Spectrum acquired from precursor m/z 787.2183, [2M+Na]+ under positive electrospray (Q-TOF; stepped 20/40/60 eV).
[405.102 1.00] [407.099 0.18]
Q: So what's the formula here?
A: C16H22N4O3S2
Q: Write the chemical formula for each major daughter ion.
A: 405.102 C16H22N4NaO3S2+
